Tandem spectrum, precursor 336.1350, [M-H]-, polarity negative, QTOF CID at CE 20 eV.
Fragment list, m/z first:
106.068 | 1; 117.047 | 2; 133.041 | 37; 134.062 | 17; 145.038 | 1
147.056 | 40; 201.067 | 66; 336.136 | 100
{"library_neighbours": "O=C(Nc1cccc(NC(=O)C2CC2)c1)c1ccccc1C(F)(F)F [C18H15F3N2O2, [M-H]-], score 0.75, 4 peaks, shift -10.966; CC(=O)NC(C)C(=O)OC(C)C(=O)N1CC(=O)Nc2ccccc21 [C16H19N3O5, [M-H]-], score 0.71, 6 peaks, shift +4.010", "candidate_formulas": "C19H19N3O3 (-1.1 ppm), C9H20FN9O2S (-6.5 ppm), C17H16FN7 (-8.4 ppm); 51 CHNOPSFCl formulas within 10 ppm", "formula": "C19H19N3O3", "precursor_ion": "C19H18N3O3-", "fragments": "201.067 C11H9N2O2-, 147.056 C8H7N2O-, 134.062 C8H8NO-, 133.041 C7H5N2O-", "rdbe": "12", "smiles": "CC(Nc1ccc2c(c1)COC2)C(=O)N1CC(=O)Nc2ccccc21"}
